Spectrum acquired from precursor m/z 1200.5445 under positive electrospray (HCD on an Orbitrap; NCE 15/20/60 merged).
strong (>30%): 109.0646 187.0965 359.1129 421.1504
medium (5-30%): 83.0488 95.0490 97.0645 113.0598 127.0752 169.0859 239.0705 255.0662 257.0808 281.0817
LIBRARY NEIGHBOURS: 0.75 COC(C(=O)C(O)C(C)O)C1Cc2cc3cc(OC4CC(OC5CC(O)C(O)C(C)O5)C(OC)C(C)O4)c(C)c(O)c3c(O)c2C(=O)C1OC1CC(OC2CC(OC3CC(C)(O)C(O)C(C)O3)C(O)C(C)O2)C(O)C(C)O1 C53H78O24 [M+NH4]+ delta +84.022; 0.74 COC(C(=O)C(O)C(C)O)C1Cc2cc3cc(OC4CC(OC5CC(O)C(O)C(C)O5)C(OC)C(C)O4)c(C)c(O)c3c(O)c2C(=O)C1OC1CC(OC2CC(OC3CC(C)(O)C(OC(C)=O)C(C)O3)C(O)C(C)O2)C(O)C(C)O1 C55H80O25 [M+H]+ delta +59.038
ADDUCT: [M+NH4]+
FORMULA: C57H82O26
NAME: chromomycin a3
SMILES: COC(C(=O)C(O)C(C)O)C1Cc2cc3cc(OC4CC(OC5CC(O)C(OC)C(C)O5)C(OC(C)=O)C(C)O4)c(C)c(O)c3c(O)c2C(=O)C1OC1CC(OC2CC(OC3CC(C)(O)C(OC(C)=O)C(C)O3)C(O)C(C)O2)C(O)C(C)O1
